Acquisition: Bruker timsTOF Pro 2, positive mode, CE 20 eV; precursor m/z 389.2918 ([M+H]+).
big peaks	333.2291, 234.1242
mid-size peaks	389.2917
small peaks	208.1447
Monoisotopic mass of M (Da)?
388.2838
Formula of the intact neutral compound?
C22H36N4O2
Which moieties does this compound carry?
tertiary amine, urea, pyridine, piperidine
2D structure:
CC(C)(C)Oc1cccc(CN2CCC(NC(=O)NC3CCCCC3)CC2)n1
